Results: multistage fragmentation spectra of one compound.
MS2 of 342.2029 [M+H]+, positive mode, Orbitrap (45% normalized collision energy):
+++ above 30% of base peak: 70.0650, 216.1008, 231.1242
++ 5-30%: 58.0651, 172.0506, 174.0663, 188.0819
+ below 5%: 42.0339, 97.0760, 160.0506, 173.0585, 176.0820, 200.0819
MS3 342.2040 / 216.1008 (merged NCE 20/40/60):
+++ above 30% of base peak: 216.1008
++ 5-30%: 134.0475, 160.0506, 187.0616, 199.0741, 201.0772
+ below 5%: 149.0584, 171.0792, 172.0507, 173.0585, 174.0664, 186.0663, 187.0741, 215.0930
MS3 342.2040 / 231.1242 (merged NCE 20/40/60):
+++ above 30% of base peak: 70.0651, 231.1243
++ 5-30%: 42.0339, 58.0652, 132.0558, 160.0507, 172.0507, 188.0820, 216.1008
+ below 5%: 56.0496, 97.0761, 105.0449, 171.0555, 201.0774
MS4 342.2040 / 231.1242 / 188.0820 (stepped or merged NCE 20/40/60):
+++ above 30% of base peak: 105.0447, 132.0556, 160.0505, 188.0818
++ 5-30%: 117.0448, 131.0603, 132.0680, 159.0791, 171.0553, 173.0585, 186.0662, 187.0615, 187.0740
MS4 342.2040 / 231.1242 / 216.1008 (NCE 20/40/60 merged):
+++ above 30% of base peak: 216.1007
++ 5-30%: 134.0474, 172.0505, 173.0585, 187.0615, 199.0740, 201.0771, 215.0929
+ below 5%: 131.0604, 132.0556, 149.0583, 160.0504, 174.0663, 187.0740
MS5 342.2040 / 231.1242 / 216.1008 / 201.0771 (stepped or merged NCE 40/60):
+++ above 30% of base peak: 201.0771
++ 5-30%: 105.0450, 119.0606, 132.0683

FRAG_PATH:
C17H24N7O+, minus C6H12N3 gives C11H12N4O+
C17H24N7O+, minus C5H9N3 gives C12H15N4O+, minus C2H5N gives C10H10N3O+
C17H24N7O+, minus C5H9N3 gives C12H15N4O+, minus CH3 gives C11H12N4O+, minus CH3 gives C10H9N4O+
{"formula": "C17H23N7O", "smiles": "CC(C)c1n[nH]c(CN2CCN(c3cccc4[nH]c(=O)[nH]c34)CC2)n1"}
